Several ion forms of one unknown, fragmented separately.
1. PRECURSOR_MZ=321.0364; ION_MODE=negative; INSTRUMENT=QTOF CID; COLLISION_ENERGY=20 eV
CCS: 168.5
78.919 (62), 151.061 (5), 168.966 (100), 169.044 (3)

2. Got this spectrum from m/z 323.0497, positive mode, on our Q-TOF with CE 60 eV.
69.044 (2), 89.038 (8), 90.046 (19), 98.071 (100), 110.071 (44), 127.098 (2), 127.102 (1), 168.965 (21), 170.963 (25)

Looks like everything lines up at 322.0437 from 321.0364 as [M-H]-; 322.0424 from 323.0497 as [M+H]+ neutral.
What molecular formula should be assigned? C13H15BrN4O
Fragment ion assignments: from the [M-H]- precursor, 168.966 C7H6Br-, 78.919 Br-
Output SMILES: Cc1nnc(CNC(=O)Cc2cccc(Br)c2)n1C
